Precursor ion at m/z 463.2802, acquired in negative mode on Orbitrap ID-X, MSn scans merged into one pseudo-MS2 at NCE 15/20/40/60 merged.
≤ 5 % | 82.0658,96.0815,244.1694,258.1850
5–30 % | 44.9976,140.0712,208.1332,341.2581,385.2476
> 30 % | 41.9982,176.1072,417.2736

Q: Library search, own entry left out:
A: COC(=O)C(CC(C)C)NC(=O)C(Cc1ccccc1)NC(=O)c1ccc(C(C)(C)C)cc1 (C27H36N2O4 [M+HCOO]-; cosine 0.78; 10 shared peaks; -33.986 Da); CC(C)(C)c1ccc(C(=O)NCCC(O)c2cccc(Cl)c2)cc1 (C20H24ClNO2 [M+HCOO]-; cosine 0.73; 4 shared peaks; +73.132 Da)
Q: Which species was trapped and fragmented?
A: [M+HCOO]-
Q: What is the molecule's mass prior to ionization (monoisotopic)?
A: 418.2832
Q: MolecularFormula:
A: C24H38N2O4
Q: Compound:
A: methyl N-((4-tert-butylphenyl)carbonyl)leucylleucinate
Q: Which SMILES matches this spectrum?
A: COC(=O)C(CC(C)C)NC(=O)C(CC(C)C)NC(=O)c1ccc(C(C)(C)C)cc1
